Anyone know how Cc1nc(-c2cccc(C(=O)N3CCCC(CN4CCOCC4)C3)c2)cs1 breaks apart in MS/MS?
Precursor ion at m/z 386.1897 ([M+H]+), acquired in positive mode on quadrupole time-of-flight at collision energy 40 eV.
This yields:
m/z 202.0328; 100% "C11H8NOS+" | 174.0378; 12% "C10H8NS+" | 204.0303; 6% | 386.1891; 6% "C21H28N3O2S+" | 100.0759; 5% "C5H10NO+" | 299.1211; 3% "C17H19N2OS+".
CCS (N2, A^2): 195.4
